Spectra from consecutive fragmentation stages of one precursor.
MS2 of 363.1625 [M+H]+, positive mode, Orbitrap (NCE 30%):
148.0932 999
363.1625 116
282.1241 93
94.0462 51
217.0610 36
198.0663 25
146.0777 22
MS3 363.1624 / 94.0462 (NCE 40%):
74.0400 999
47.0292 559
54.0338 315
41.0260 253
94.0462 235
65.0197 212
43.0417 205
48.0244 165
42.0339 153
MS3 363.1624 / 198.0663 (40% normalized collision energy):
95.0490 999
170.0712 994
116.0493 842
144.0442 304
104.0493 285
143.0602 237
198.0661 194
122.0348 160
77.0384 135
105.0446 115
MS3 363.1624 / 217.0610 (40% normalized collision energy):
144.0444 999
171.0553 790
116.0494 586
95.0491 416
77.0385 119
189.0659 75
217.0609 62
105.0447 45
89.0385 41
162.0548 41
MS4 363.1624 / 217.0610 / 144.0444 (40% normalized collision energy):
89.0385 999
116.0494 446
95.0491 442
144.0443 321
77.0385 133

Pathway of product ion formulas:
C18H21F2N4O2+, minus C15H15N3O2 gives C3H6F2N+
C18H21F2N4O2+, minus C7H13F2NO gives C11H8N3O+
Question: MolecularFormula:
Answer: C18H20F2N4O2
Question: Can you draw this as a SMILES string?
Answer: c1(Oc2cnc(C(=O)NC3CCN(CC(F)F)CC3)cn2)ccccc1
